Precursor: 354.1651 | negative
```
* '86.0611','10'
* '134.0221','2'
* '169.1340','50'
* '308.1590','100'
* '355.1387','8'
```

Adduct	[M+HCOO]-
Candidate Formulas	C13H22F3N3O2 (+1.6 ppm), C9H24N7O3P (-3.0 ppm), C13H25F2N3OS (-5.6 ppm); 18 CHNOPSFCl formulas within 10 ppm
Formula	C13H22F3N3O2
Fragments	308.1590 C13H21F3N3O2-, 169.1340 C9H17N2O-, 86.0611 C4H8NO-
Smiles	CC(C)C(=O)N1CCCN(C(=O)NC(C)C(F)(F)F)CC1
Instrument	Bruker timsTOF Pro 2
Collision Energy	20/40/60 eV combined
Ccs	176.3
